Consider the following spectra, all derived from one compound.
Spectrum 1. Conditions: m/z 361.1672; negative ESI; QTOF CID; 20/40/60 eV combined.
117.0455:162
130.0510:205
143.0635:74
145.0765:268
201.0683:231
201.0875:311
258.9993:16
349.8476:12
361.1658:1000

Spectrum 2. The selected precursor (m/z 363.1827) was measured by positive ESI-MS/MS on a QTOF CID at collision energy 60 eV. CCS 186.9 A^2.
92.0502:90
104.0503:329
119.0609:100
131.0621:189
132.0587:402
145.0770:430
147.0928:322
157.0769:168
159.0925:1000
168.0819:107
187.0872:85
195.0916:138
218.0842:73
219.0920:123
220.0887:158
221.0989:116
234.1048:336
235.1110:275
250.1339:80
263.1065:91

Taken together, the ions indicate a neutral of 362.1745 from 361.1672 as [M-H]-, 362.1754 from 363.1827 as [M+H]+.
1. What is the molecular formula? C21H22N4O2
2. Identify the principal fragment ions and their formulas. from the [M+H]+ precursor, 234.1048 C15H12N3+; 159.0925 C10H11N2+; 145.0770 C9H9N2+; 132.0587 C9H8O+; 104.0503 C7H6N+
3. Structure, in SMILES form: CCc1nc2ccccc2n1CC(=O)Nc1cccc(C(=O)NC2CC2)c1
4. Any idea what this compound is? N-cyclopropyl-3-[2-(2-ethyl-1H-1,3-benzodiazol-1-yl)acetamido]benzamide
